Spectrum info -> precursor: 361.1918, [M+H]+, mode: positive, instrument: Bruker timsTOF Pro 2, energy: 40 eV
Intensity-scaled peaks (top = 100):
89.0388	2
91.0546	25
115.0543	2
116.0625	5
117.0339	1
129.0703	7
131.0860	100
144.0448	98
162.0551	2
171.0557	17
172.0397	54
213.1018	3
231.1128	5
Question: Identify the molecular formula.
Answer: C23H24N2O2
Question: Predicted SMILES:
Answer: c1cccc2c1CC(N(CCC)C(=O)c1cc3ccccc3c(=O)[nH]1)CC2
